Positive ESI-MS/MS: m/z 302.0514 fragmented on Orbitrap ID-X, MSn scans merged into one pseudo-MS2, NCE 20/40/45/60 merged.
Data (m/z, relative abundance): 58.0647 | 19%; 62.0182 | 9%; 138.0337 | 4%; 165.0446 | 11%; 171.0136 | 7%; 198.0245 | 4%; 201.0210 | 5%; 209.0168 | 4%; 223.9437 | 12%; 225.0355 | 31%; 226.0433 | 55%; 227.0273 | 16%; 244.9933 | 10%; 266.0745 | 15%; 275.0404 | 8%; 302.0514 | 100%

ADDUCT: [M+H]+
PRECURSOR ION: C15H13ClN3S+
FORMULA: C15H12ClN3S
RDBE: 11
SMILES: c1cccc(Cl)c1-c1csc2ncnc(NC3CC3)c12
